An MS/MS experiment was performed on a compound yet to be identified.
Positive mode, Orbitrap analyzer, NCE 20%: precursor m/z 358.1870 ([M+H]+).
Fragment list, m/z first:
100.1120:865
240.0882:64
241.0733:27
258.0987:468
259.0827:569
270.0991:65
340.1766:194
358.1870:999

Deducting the [M+H]+ adduct from the precursor gives 358.1870 - 1.0073 = 357.1797 Da.
Candidates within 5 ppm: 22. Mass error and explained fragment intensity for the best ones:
C18H23N5O3 -1.0 ppm, 100%
C10H25ClFN9O2 -1.8 ppm, 100%
C15H32FNO3S2 -2.9 ppm, 100%
Tied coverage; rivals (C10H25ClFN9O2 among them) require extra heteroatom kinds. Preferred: C18H23N5O3, -1.0 ppm, RDBE 10.
Interpretation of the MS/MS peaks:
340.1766 C18H22N5O2+, loss of water (H2O)
270.0991 C13H12N5O2+, loss of C5H12O
258.0987 C12H12N5O2+, loss of C6H12O
240.0882 C12H10N5O+, loss of C6H14O2
100.1120 C6H14N+, loss of C12H10N4O3
Fragmentation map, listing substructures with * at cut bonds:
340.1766 *CC(NC(=O)c1nn(-c2c[n+]([O-])ccn2)c2c1CC1CC21)C(C)(C)C
270.0991 *C(*)NC(=O)c1nn(-c2c[n+]([O-])ccn2)c2c1CC1CC21
258.0987 *NC(=O)c1nn(-c2c[n+]([O-])ccn2)c2c1CC1CC21
240.0882 *NC(=O)c1nn(-c2c[n+](*)ccn2)c2c1CC1CC21
Thus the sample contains Olorinab (C18H23N5O3), drawn as C(O)C(NC(=O)c1nn(-c2c[n+]([O-])ccn2)c2c1CC1CC21)C(C)(C)C.
